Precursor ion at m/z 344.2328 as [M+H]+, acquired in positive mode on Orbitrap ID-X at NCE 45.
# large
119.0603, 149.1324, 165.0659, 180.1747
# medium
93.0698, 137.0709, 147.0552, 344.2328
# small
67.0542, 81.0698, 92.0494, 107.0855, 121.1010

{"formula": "C20H29N3O2", "smiles": "CN(CC12CC3CC(CC(C3)C1)C2)C(=O)c1cn[nH]c1C1CCOC1"}
